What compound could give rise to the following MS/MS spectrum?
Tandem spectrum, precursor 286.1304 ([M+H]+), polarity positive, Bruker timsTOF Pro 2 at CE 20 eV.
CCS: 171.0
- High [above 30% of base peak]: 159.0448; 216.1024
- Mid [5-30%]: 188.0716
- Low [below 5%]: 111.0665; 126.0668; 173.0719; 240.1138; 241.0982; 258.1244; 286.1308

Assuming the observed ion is [M+H]+, M is 286.1304 - 1.0073 = 285.1231 Da.
The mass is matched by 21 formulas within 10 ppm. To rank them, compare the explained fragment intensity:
C14H15N5O2 +1.9 ppm, 100%
C9H15F4N5O +6.5 ppm, 100%
C9H16ClN9 +4.9 ppm, 98%
Tie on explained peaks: C14H15N5O2 vs C9H15F4N5O. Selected C14H15N5O2 at +1.9 ppm, RDBE 10.
Fragment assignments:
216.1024 C13H14NO2+, loss of CH2N4
188.0716 C11H10NO2+, loss of C3H6N4
159.0448 C10H7O2+, loss of C4H9N5
Product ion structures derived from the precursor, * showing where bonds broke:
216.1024 *CCCNC(=O)c1cc2cccc(C)c2o1
188.0716 *CNC(=O)c1cc2cccc(C)c2o1
159.0448 *C(=O)c1cc2cccc(C)c2o1
Output: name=7-methyl-N-[3-(2H-1,2,3,4-tetrazol-5-yl)propyl]-1-benzofuran-2-carboxamide; formula=C14H15N5O2; smiles=Cc1cccc2cc(C(=O)NCCCc3nn[nH]n3)oc12
